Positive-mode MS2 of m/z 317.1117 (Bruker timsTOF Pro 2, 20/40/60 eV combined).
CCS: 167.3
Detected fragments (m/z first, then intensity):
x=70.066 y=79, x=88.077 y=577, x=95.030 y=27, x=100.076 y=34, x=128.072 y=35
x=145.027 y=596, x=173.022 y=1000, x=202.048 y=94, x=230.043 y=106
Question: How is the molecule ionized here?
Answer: [M+H]+
Question: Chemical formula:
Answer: C14H15F3N2O3
Question: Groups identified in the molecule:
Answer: amide, alcohol, benzene ring, trifluoromethyl
Question: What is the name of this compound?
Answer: N-[2-(3-hydroxy-3-methylazetidin-1-yl)-2-oxoethyl]-2-(trifluoromethyl)benzamide
Question: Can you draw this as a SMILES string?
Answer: CC1(O)CN(C(=O)CNC(=O)c2ccccc2C(F)(F)F)C1
